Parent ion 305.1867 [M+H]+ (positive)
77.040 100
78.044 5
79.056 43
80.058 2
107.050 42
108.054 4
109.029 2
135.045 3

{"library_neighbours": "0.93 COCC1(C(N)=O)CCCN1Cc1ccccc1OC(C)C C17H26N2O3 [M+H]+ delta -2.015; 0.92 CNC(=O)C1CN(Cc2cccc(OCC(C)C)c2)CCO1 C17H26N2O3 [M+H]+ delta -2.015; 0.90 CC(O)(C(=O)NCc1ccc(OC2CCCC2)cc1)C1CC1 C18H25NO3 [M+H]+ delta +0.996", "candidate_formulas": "C17H24N2O3 (+2.4 ppm), C11H25N6O2P (+5.8 ppm), C17H24F4 (-6.5 ppm); 15 CHNOPSFCl formulas within 10 ppm", "formula": "C17H24N2O3", "smiles": "CN(C)C(=O)CC1CCN(C(=O)c2ccoc2C2CC2)CC1", "instrument": "Bruker timsTOF Pro 2", "collision_energy": "60 eV", "ccs": "172.6"}
